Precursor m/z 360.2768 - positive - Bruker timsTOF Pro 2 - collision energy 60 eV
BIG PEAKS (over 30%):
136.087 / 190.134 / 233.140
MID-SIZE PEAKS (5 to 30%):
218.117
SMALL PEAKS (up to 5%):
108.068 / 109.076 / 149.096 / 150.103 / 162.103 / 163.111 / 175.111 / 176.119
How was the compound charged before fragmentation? [M+H]+
What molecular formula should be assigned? C20H33N5O
What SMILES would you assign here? CCCC1CCCCN1C(=O)NC1CCN(c2cc(CC)ncn2)CC1
